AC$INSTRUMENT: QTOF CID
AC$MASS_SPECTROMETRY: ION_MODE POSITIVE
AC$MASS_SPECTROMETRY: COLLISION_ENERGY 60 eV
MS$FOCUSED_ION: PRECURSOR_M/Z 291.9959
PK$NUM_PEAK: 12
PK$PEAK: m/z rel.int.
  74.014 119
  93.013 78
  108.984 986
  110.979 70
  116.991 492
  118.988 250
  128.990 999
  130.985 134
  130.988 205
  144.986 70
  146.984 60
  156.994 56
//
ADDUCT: [M+H]+
FORMULA: C9H7ClFN3O3S
FRAGMENTS: 128.990 C6H3ClF+; 108.984 C6H2Cl+; 93.013 C6H2F+
SMILES: c1c(F)ccc(S(=O)(=O)Nc2nonc2C)c1Cl
